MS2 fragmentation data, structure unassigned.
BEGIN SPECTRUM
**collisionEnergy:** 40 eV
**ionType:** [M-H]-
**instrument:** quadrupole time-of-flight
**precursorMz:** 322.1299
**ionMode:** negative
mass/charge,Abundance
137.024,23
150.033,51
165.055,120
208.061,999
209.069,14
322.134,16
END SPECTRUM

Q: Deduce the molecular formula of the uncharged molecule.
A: C16H21NO6
Q: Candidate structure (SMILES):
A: CCC(C)(CC(=O)O)NC(=O)c1cc(OC)c2c(c1)OCCO2
